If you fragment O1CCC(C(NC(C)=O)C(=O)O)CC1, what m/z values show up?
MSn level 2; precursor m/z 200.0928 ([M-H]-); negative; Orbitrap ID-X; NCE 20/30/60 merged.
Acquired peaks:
#m/e;RelativeIntensity;Annotation
41.0029;5.0;C2HO-
41.9981;8.9;CNO-
58.0294;34.6;C2H4NO-
156.1025;13.3;C8H14NO2-
158.0818;100.0;C7H12NO3-
200.0922;74.2;C9H14NO4-
